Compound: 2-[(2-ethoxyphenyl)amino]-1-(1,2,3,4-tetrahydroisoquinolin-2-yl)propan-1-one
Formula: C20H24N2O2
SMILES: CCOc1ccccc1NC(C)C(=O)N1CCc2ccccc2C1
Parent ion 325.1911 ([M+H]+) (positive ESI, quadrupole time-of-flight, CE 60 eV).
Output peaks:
Peak	M/Z	Intensity	assignment
1	77.039	7.5	C6H5+
2	80.050	8.8	C5H6N+
3	91.054	20.0	C7H7+
4	92.050	17.8	C6H6N+
5	93.034	7.2	C6H5O+
6	108.081	6.3	C7H10N+
7	109.052	9.8	C6H7NO+
8	120.045	100.0	C7H6NO+
9	134.061	6.3	C8H8NO+
10	135.068	9.1	C8H9NO+
11	136.076	53.7	C8H10NO+
12	164.108	9.7	C10H14NO+
Collision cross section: 179.5
